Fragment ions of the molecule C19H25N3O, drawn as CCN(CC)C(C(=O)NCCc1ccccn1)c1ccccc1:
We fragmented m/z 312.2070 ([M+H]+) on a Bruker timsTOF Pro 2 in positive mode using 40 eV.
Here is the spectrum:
#m/z (Th)	Rel. Int.	label
79.0544	0.020	C6H7+
91.0545	0.062	C7H7+
106.0658	0.419	C7H8N+
121.0765	0.030	C7H9N2+
134.0972	0.140	C9H12N+
162.1284	1.000	C11H16N+
211.1242	0.068	C14H15N2+
CCS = 174.8
